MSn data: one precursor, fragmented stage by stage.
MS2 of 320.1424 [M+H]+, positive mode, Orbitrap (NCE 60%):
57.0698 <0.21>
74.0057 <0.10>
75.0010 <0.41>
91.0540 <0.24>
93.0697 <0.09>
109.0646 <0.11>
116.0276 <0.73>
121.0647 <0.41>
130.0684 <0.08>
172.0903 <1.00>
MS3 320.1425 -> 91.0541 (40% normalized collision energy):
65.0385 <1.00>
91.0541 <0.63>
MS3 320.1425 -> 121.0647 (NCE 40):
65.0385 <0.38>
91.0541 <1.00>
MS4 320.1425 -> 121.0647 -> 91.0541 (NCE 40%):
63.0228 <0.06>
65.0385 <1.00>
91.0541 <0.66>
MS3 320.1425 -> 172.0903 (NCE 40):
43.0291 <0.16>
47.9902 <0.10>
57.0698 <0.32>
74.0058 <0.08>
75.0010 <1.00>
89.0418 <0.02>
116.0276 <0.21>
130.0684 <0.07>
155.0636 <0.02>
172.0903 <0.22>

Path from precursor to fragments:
C16H22N3O2S+ -(C9H15N3O2S)-> C7H7+
C16H22N3O2S+ -(C8H13N3OS)-> C8H9O+ -(CH2O)-> C7H7+
C16H22N3O2S+ -(C9H8O2)-> C7H14N3S+
{"formula": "C16H21N3O2S", "smiles": "COc1ccccc1CC(=O)Nc1nnc(CC(C)(C)C)s1"}
